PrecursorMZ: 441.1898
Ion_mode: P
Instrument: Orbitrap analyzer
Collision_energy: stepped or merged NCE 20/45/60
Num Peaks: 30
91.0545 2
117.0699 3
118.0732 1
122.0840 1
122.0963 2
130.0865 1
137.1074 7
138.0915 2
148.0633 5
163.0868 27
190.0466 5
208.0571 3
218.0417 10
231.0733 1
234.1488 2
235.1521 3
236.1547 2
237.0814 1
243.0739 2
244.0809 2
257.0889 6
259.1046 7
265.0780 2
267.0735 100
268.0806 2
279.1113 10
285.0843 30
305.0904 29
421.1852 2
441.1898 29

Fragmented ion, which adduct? [M+H]+
Based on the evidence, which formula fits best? C24H23F3N4O
Best-matching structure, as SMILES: CC(C)c1ccc(NC(=O)c2c(-c3cc(F)ccc3F)ccnc2N2CCC(F)C2)cn1
What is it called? Nav1.1 activator 1
